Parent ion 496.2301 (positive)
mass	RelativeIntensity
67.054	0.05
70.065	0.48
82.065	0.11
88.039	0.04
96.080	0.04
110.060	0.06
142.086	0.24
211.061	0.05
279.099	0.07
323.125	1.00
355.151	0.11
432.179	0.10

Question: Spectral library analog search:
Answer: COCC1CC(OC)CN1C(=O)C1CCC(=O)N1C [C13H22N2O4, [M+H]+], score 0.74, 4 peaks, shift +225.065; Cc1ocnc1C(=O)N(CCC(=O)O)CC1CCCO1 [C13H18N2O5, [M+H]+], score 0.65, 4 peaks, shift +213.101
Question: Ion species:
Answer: [M+H]+
Question: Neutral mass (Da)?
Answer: 495.2230
Question: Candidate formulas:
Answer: C24H29N7O5 (-0.4 ppm), C26H36Cl2FN3O (+1.8 ppm), C18H35Cl2N9O3 (-2.4 ppm), C23H40F2NO2PS2 (+4.5 ppm), C28H29N7S (+4.7 ppm); 115 CHNOPSFCl formulas within 5 ppm
Question: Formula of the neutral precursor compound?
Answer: C24H29N7O5
Question: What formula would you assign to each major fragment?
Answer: 323.125 C16H15N6O2+; 142.086 C7H12NO2+; 70.065 C4H8N+
Question: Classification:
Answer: Benzenoids > Benzene and substituted derivatives > Phenylcarbamic acid esters
Question: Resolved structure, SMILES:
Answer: COC(=O)Nc1ccc(-c2nc(N3CCOCC3)c3cnn(C4CCN(C(=O)OC)CC4)c3n2)cc1
Question: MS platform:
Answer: Orbitrap ID-X
Question: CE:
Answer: 60% (normalized)
